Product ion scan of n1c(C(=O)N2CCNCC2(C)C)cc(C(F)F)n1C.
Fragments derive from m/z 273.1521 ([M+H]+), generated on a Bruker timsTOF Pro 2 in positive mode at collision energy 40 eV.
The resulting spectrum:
[108.056,6] C5H6N3+
[158.053,100] C6H6F2N3+
[159.037,99] C6H5F2N2O+
[202.079,33] C8H10F2N3O+
[256.125,8] C12H16F2N3O+
CCS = 165.5
